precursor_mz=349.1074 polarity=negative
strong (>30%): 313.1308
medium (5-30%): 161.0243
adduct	[M+Cl]-
neutral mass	314.1379
candidate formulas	C16H18N4O3 (+0.3 ppm), C9H24ClN6O2P (-2.2 ppm), C11H21F3N4OS (-2.6 ppm), C10H24Cl2N6O (-2.8 ppm); 21 CHNOPSFCl formulas within 5 ppm
formula	C16H18N4O3
fragments	313.1308 C16H17N4O3-
groups	amide; benzene ring; pyrazole
smiles	O=C(CNC(=O)c1ccccc1)Nc1cnn(C2CCOC2)c1
instrument	Orbitrap ID-X
collision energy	NCE 20%
